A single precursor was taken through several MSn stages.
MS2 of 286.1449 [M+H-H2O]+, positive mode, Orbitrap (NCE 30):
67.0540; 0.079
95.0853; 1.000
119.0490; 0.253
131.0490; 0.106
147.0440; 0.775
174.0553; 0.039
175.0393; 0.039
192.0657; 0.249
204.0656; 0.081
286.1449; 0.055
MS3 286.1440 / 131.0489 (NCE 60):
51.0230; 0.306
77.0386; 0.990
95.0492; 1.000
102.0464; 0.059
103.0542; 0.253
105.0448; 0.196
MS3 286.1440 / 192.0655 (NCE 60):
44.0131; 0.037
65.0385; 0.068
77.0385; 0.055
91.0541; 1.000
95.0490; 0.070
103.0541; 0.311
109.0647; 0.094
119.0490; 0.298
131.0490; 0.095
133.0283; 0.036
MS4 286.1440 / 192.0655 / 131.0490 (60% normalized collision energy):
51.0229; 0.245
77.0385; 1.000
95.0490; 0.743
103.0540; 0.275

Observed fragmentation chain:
C17H20NO3+, minus C8H13NO2 gives C9H7O+
C17H20NO3+, minus C7H10 gives C10H10NO3+, minus CH3NO2 gives C9H7O+
Determine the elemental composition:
C17H21NO4
Enter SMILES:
c12ccccc1C(=O)OC(C(=O)NCC1(O)CCCCC1)C2
